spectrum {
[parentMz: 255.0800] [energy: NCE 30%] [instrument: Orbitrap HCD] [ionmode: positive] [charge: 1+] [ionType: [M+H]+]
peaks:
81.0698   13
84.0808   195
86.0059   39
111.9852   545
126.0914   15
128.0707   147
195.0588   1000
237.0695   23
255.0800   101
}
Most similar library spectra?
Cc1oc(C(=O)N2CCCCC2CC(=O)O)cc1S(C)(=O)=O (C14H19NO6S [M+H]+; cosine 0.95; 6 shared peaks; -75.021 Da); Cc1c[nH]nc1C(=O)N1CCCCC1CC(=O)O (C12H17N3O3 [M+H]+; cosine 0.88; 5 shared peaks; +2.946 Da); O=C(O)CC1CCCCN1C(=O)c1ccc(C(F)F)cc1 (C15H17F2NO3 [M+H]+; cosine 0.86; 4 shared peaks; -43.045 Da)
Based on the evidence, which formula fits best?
C11H14N2O3S
What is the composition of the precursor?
C11H15N2O3S+
Do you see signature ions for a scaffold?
84.0808 = tetrahydropyridinium (piperidine type)
Predicted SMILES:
O=C(O)CC1CCCCN1C(=O)c1cncs1
